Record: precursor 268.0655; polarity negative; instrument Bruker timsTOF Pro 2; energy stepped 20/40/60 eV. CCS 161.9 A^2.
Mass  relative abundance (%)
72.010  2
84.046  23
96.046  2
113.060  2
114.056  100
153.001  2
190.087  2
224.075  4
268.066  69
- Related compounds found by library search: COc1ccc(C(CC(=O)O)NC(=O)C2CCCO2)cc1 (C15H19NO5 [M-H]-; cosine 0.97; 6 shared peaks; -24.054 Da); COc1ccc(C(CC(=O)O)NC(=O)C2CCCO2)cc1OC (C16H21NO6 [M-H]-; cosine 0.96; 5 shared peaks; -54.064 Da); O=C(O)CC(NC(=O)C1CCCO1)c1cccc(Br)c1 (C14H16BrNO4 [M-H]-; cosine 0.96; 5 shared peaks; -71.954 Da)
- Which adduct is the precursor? [M-H]-
- Exact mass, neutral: 269.0722
- Formulas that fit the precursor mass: C11H13FN3O2P (-0.6 ppm), C12H15NO4S (+2.2 ppm), C8H15NO9 (-7.1 ppm), C13H16FNS2 (+7.3 ppm), C11H18Cl2FNO (-8.1 ppm); 22 CHNOPSFCl formulas within 10 ppm
- Provide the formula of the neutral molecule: C12H15NO4S
- Write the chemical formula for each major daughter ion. 224.075 C11H14NO2S-; 114.056 C5H8NO2-; 84.046 C4H6NO-
- Neutral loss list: CO2 (carbon dioxide) to 224.075
- Putative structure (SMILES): O=C(O)CC(NC(=O)C1CCCO1)c1cccs1
